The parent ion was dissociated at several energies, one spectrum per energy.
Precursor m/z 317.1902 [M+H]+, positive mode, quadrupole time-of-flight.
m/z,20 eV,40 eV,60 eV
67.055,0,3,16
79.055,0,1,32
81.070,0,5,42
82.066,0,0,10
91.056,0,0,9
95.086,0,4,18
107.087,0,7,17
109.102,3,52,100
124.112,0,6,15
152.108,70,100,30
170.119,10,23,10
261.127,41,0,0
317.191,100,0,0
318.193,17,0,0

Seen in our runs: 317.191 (C15H29N2O3S+) tops the low-energy scan, 109.102 (C8H13+) tops the high-energy scan.
{"fragments": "261.127 C11H21N2O3S+; 152.108 C9H14NO+; 124.112 C8H14N+; 109.102 C8H13+; 107.087 C8H11+; 95.086 C7H11+; 81.070 C6H9+; 79.055 C6H7+", "formula": "C15H28N2O3S", "name": "N-[2-(2-methylpropane-2-sulfonyl)ethyl]-octahydro-1H-indole-1-carboxamide", "smiles": "CC(C)(C)S(=O)(=O)CCNC(=O)N1CCC2CCCCC21"}
